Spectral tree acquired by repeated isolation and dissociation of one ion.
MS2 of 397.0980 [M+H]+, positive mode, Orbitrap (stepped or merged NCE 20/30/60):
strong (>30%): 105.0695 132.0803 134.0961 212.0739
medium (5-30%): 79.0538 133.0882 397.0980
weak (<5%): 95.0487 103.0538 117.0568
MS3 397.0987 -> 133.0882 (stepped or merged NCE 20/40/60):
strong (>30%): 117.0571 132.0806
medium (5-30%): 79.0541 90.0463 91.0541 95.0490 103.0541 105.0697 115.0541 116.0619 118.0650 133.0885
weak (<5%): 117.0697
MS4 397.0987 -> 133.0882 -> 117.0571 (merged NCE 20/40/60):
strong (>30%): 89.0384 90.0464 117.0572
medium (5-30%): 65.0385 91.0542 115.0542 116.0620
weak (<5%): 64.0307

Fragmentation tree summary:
C18H22ClN2O4S+ -(C9H11ClNO4S)-> C9H11N+ -(CH4)-> C8H7N+
{"formula": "C18H21ClN2O4S", "smiles": "COc1ccc(NC(=O)CN(CCc2ccccc2)S(C)(=O)=O)cc1Cl"}
